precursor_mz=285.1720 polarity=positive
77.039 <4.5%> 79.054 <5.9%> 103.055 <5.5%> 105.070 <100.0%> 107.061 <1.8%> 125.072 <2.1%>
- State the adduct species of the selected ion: [M+H]+
- Formulas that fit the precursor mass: C16H20N4O (+3.6 ppm), C15H24O5 (+8.3 ppm), C9H17FN10 (+9.0 ppm); 16 CHNOPSFCl formulas within 10 ppm
- Based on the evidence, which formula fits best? C16H20N4O
- Write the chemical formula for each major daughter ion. 105.070 C8H9+, 103.055 C8H7+, 79.054 C6H7+, 77.039 C6H5+
- How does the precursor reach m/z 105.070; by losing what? C8H12N4O
- Peaks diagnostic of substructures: 77.039 = phenyl
- Which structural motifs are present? amide, tertiary amine, benzene ring, pyrazole
- Propose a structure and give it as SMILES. C(C(=O)NCc1ccc(C)cc1)N1CC(n2cccn2)C1
- Which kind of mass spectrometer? Bruker timsTOF Pro 2
- Which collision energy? 40 eV
